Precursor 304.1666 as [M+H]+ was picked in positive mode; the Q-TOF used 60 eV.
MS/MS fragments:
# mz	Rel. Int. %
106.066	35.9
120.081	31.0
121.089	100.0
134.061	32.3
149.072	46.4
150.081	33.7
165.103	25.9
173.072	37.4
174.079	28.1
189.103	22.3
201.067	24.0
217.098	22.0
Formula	C16H21N3O3
Smiles	CC(C)c1ccc(C(=O)NC2CC(=O)N(C(C)C)C2=O)cn1
Name	N-[2,5-dioxo-1-(propan-2-yl)pyrrolidin-3-yl]-6-(propan-2-yl)pyridine-3-carboxamide
